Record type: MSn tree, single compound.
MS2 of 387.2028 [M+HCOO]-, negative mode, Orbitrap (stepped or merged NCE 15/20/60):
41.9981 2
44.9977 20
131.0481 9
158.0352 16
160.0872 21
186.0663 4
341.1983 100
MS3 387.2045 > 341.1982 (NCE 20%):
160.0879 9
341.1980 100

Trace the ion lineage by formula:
C20H27N4O4- -(CH2O2)-> C19H25N4O2-
formula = C19H26N4O2
smiles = CCn1ncc2ccc(NC(=O)N3CCCC3C3CCOCC3)cc21
